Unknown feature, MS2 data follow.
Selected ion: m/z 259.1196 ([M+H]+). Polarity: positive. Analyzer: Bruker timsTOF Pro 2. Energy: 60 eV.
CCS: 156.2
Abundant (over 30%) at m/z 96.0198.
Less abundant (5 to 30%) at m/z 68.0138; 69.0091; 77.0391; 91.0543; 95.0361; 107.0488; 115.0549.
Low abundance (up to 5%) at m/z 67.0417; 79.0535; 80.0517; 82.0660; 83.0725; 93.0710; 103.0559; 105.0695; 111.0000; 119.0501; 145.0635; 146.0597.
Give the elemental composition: C13H14N4O2. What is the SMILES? CC1COc2ccccc2CN1C(=O)c1c[nH]nn1.
